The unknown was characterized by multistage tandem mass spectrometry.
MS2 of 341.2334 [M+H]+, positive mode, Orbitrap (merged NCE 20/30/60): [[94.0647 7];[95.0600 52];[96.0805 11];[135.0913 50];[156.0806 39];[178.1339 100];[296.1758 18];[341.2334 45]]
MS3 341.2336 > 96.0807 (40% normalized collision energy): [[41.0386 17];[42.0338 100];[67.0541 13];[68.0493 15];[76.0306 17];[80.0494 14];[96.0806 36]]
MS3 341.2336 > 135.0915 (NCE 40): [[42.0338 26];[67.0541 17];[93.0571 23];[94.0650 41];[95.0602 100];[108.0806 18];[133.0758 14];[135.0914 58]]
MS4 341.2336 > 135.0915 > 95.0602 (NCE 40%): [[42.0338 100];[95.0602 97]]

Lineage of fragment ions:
C20H29N4O+ -(C14H19N3O)-> C6H10N+
C20H29N4O+ -(C12H18N2O)-> C8H11N2+ -(C3H4)-> C5H7N2+
FORMULA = C20H28N4O
SMILES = CC(C)c1ccccc1NC(=O)CN1CCC(Cc2cnn(C)c2)C1
